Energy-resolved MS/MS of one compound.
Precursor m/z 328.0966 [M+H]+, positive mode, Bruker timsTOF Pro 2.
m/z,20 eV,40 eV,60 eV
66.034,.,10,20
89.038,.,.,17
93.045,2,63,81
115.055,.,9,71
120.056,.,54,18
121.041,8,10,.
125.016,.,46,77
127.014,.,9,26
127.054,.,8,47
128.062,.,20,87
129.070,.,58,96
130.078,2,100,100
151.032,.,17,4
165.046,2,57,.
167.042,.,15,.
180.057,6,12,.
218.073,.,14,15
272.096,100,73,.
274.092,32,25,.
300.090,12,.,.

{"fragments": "180.057 C10H11ClN+, 165.046 C10H10Cl+, 151.032 C9H8Cl+, 130.078 C10H10+, 129.070 C10H9+, 128.062 C10H8+, 127.054 C10H7+, 125.016 C7H6Cl+", "formula": "C16H14ClN5O", "smiles": "O=C(c1ccc2nnnn2c1)N1CCC(c2cccc(Cl)c2)C1"}
